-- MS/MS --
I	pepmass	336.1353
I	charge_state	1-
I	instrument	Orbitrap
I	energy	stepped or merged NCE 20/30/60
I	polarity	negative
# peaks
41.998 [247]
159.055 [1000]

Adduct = [M-H]-
Formula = C19H19N3O3
Smiles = O=C(Cc1n[nH]c(=O)c2ccccc12)NC(CO)Cc1ccccc1
